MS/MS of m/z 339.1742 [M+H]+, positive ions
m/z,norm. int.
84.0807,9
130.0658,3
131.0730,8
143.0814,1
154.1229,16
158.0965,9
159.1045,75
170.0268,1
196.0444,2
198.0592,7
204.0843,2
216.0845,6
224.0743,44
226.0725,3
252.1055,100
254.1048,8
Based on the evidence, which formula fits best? C17H26N2O3S. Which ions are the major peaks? 252.1055 C13H18NO2S+; 224.0743 C11H14NO2S+; 159.1045 C11H13N+. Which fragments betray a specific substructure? 84.0807 = tetrahydropyridinium (piperidine type). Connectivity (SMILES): c1(S(=O)(=O)CC)ccc(N2CCCC(NC(=O)C(C)C)C2)cc1. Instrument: Bruker timsTOF Pro 2. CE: 40 eV. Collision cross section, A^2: 187.4.
